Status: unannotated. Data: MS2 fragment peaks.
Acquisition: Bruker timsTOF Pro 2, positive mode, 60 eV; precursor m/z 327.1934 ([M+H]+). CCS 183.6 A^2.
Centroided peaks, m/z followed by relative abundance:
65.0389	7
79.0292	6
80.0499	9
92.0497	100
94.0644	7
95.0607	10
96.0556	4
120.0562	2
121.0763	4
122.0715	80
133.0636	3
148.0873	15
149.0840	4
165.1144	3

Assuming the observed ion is [M+H]+, M is 327.1934 - 1.0073 = 326.1861 Da.
Accurate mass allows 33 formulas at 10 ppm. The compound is C17H22N6O (+1.9 ppm, 10 rings plus double bonds).
Explained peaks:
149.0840 C7H9N4+, loss of C10H14N2O
148.0873 C8H10N3+, loss of C9H13N3O
122.0715 C6H8N3+, loss of C11H15N3O
121.0763 C7H9N2+, loss of C10H14N4O
95.0607 C5H7N2+, loss of C12H16N4O
94.0644 C6H8N+, loss of C11H15N5O
92.0497 C6H6N+, loss of C11H17N5O
80.0499 C5H6N+, loss of C12H17N5O
79.0292 C4H3N2+, loss of C13H20N4O
Each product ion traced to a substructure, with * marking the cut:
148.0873 *CCN(CC*)c1ncccn1
121.0763 *CNCc1cccnc1
94.0644 *Cc1cccnc1
92.0497 *Cc1cccnc1
Note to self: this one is O=C(CCNCc1cccnc1)N1CCN(c2ncccn2)CC1, C17H22N6O.
